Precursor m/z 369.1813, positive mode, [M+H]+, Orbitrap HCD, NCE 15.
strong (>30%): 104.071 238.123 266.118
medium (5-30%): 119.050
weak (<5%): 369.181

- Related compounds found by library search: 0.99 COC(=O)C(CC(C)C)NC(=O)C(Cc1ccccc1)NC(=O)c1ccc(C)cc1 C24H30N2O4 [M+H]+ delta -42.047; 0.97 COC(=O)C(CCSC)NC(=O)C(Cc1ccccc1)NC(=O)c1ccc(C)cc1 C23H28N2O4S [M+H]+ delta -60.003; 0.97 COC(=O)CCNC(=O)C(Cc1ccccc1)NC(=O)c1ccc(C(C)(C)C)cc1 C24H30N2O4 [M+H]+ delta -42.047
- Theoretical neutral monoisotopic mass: 368.1736
- Candidate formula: C21H24N2O4
- Best-matching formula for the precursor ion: C21H25N2O4+
- Based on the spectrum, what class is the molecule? Peptidomimetics / Hybrid peptides
- Any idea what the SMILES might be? COC(=O)CCNC(=O)C(Cc1ccccc1)NC(=O)c1ccc(C)cc1
